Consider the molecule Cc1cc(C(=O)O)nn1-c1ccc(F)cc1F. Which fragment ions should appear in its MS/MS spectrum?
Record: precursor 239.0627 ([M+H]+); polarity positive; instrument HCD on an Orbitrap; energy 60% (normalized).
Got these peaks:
125.0196	10
139.0353	5
140.0305	2
146.0400	8
151.0227	6
152.0305	30
154.0454	4
164.0504	2
166.0462	10
173.0510	5	C10H6FN2+
178.0336	100	C9H4F2N2+
191.0414	4	C10H5F2N2+
192.0491	4	C10H6F2N2+
239.0623	8	C11H9F2N2O2+
